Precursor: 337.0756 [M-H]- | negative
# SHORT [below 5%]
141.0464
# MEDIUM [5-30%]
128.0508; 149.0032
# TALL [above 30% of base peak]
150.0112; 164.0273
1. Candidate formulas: C9H18N6O4S2 (-0.6 ppm), C12H14F4N4OS (+1.3 ppm), C16H16ClFN2O3 (-1.4 ppm), C9H21ClF2N4OS2 (+4.6 ppm), C12H20ClN2O5P (+9.0 ppm); 105 CHNOPSFCl formulas within 10 ppm
2. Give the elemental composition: C16H16ClFN2O3
3. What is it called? 1-(3-chloro-1-methyl-1H-indole-2-carbonyl)-3-(fluoromethyl)pyrrolidine-3-carboxylic acid
4. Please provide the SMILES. Cn1c(C(=O)N2CCC(CF)(C(=O)O)C2)c(Cl)c2ccccc21
5. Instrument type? Bruker timsTOF Pro 2
6. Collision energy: 60 eV
7. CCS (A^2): 175.9
